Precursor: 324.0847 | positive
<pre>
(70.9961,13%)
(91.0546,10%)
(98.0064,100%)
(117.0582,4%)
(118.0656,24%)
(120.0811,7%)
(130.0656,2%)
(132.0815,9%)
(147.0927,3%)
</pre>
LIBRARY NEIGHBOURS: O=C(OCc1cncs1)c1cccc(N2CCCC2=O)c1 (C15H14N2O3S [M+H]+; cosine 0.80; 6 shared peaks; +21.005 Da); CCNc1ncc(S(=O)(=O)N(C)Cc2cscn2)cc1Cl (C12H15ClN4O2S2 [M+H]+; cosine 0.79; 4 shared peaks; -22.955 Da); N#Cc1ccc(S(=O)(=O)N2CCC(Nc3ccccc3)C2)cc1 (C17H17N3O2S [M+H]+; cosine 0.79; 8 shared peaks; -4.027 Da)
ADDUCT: [M+H]+
NEUTRAL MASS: 323.0762
FORMULA: C14H17N3O2S2
PRECURSOR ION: C14H18N3O2S2+
DIAGNOSTIC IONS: 91.0546 = benzyl/tropylium
SMILES: CS(=O)(=O)N1CCN(Cc2cncs2)Cc2ccccc21
INSTRUMENT: Bruker timsTOF Pro 2
COLLISION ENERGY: 60 eV
